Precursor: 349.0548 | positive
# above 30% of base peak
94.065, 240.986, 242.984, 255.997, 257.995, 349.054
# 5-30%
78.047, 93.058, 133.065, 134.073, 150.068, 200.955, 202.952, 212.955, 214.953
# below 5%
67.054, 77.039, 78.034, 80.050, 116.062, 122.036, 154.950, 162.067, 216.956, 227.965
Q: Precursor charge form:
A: [M+H]+
Q: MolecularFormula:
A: C16H17BrN2O2
Q: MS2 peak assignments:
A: 255.997 C10H11BrNO2+, 240.986 C10H10BrO2+, 212.955 C8H6BrO2+, 200.955 C7H6BrO2+, 134.073 C9H10O+, 133.065 C9H9O+, 94.065 C6H8N+, 93.058 C6H7N+
Q: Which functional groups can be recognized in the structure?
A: secondary amine; benzene ring; pyridine; aryl bromide
Q: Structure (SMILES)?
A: n1cccc(CNCc2cc(Br)c3c(c2)OCCCO3)c1
Q: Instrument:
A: Bruker timsTOF Pro 2
Q: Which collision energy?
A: 20/40/60 eV combined
Q: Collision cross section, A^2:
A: 175.2
